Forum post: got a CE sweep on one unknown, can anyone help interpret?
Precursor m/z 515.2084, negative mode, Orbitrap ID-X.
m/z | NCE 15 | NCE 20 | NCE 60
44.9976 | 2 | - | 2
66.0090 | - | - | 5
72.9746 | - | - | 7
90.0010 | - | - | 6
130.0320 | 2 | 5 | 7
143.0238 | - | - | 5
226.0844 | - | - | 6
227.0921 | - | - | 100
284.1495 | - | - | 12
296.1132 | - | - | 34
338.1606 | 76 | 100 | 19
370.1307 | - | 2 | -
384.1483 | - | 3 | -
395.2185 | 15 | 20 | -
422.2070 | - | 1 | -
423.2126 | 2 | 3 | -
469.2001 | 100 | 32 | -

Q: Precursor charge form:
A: [M+HCOO]-
Q: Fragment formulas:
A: 338.1606 C18H20N5O2-
Q: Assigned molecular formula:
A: C23H30N6O3S
Q: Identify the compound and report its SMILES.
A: CCCn1c(=O)c2ccc(C(=O)NC3CCCC3)cc2n2c(SCC(=O)NC(C)C)nnc12
